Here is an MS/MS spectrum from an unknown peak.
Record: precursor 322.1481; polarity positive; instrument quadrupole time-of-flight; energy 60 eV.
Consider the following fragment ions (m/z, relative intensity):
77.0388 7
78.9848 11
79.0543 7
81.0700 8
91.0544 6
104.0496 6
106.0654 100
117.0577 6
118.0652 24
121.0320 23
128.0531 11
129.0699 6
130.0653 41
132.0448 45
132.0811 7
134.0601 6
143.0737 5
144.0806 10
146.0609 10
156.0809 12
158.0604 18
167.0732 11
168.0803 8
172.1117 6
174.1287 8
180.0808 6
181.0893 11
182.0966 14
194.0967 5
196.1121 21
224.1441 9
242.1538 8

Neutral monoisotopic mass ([M+H]+): 322.1481 - 1.0073 = 321.1408 Da
Candidates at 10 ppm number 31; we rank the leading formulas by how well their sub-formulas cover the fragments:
C17H23NO3S +3.0 ppm, 98%
C15H17F2N5O +2.2 ppm, 95%
C17H20FNO4 +9.9 ppm, 93%
C17H21ClFN3 +0.1 ppm, 91%
C14H19N5O4 -9.0 ppm, 86%
The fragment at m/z 78.9848 argues against C15H17F2N5O, since only C17H23NO3S gives a fit, namely CH3O2S+.
Note: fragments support C17H23NO3S best. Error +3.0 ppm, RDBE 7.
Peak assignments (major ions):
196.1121 C14H14N+, loss of C3H10O3S
182.0966 C13H12N+, loss of C4H12O3S
158.0604 C10H8NO+, loss of C7H16O2S
156.0809 C11H10N+, loss of C6H14O3S
132.0448 C8H6NO+, loss of C9H18O2S
130.0653 C9H8N+, loss of C8H16O3S
121.0320 C4H9O2S+, loss of C13H15NO
118.0652 C8H8N+, loss of C9H16O3S
106.0654 C7H8N+, loss of C10H16O3S
Substructures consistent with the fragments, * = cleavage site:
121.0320 *CCCS(C)(=O)=O
Which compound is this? 1-{1',2'-dihydrospiro[cyclopentane-1,3'-indol]-1'-yl}-4-methanesulfonylbutan-1-one, C17H23NO3S, SMILES c1ccc2c(c1)N(C(=O)CCCS(C)(=O)=O)CC21CCCC1.
